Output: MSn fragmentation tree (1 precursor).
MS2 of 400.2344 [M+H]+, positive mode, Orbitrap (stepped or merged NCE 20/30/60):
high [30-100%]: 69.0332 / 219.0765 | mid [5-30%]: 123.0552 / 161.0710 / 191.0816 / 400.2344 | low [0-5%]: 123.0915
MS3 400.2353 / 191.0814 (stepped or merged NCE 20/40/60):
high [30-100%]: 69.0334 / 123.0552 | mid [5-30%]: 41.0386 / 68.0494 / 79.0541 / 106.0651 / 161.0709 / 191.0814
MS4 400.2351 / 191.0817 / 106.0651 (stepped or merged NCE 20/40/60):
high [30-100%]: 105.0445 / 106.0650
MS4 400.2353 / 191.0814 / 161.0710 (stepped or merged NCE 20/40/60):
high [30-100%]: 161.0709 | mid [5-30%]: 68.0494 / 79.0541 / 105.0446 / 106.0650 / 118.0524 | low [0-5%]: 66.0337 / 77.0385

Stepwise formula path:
C21H30N5O3+, minus C11H19N3O gives C10H11N2O2+, minus C3H3NO2 gives C7H8N+
C21H30N5O3+, minus C11H19N3O gives C10H11N2O2+, minus CH2O gives C9H9N2O+
Formula:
C21H29N5O3
Canonical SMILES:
Cc1nn(C)c(C)c1CCCN(C)C(=O)COc1ccc(NC(=O)C2CC2)cn1
Identify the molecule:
N-[6-({METHYL[3-(1,3,5-TRIMETHYL-1H-PYRAZOL-4-YL)PROPYL]CARBAMOYL}METHOXY)PYRIDIN-3-YL]CYCLOPROPANECARBOXAMIDE
